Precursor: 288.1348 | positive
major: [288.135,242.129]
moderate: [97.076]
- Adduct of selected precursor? [M+H]+
- What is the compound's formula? C15H17N3O3
- Mass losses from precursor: CH2O2 (formic acid (or H2O + CO)) to 242.129
- In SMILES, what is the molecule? Cc1cc(C(=O)Nc2cccc(C(C)C(=O)O)c2)n(C)n1
- Instrument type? Bruker timsTOF Pro 2
- Which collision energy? 20 eV
- CCS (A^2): 162.8
